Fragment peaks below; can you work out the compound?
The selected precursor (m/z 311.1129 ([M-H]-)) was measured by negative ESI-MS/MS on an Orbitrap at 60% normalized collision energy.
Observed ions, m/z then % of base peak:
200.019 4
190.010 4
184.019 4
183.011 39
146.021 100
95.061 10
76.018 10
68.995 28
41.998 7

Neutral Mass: 312.1198
Precursor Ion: C14H14F3N4O-
Fragments: 41.998 CNO-
Diagnostic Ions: 41.998 = cyanate
Formula: C14H15F3N4O
Rdbe: 8
Groups: amide; pyridine; pyrazole; trifluoromethyl
Smiles: Cc1c(C(=O)NC(C)c2ccc(C(F)(F)F)nc2)cnn1C
